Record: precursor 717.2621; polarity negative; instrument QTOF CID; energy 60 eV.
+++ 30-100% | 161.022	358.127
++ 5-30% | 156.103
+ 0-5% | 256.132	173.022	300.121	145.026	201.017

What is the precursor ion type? [2M-H]-. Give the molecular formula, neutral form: C17H20F3NO4. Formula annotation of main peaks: 358.127 C17H19F3NO4-, 256.132 C14H17F3N-, 161.022 C7H4F3O-, 156.103 C8H14NO2-. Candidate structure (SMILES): O=C(O)CCC1CCCN(C(=O)COc2cccc(C(F)(F)F)c2)C1. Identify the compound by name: 3-(1-{2-[3-(trifluoromethyl)phenoxy]acetyl}piperidin-3-yl)propanoic acid.
